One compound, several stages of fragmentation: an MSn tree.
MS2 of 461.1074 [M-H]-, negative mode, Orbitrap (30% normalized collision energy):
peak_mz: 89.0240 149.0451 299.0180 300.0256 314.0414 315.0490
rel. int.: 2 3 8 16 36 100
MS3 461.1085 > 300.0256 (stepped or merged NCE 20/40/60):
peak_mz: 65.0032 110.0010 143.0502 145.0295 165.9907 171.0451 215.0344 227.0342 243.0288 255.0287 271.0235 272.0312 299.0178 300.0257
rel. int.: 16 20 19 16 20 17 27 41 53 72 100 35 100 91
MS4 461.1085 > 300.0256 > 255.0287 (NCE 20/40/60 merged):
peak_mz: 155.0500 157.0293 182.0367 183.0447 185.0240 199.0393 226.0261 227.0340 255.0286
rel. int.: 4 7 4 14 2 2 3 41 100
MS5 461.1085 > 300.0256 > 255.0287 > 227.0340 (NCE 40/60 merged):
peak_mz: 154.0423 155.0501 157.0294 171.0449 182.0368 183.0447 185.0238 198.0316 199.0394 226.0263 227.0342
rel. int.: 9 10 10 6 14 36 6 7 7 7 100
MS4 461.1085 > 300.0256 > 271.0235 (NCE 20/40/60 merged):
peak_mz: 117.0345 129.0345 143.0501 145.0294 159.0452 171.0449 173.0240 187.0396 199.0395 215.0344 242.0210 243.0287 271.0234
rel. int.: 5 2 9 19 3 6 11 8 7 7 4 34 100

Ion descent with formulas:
C22H21O11- -(C7H13O4)-> C15H8O7- -(CHO2)-> C14H7O5- -(CO)-> C13H7O4-
C22H21O11- -(C7H13O4)-> C15H8O7- -(CHO)-> C14H7O6-
formula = C22H22O11
smiles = COc1cc(O)c2c(=O)c(OC3OC(C)C(O)C(O)C3O)c(-c3ccc(O)cc3)oc2c1O
